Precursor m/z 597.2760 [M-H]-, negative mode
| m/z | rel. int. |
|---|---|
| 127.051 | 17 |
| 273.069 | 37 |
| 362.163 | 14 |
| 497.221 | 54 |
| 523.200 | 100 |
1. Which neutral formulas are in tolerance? C22H42F4N4O10 (-0.7 ppm), C31H42N4O6S (+1.3 ppm), C24H46Cl2FN8O2P (-1.6 ppm), C29H39FN8O3S (-2.9 ppm); 257 CHNOPSFCl formulas within 5 ppm
2. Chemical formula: C31H42N4O6S
3. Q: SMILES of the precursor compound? CC(C(=O)NC(C(=O)N1CCCC1c1nc(C(=O)c2cccc(O)c2)cs1)C1CCCCC1)N(C)C(=O)OC(C)(C)C
4. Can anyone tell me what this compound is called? cIAP1 ligand 1
5. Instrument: Orbitrap ID-X
6. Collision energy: NCE 30%
